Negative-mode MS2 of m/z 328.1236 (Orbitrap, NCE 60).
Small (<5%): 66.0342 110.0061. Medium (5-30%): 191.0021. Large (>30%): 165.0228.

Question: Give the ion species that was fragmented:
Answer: [M-H]-
Question: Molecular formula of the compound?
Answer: C16H19N5OS
Question: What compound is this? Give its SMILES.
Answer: CC(C)CC(C(=O)Nc1n[nH]c(-c2cccs2)n1)n1cccc1
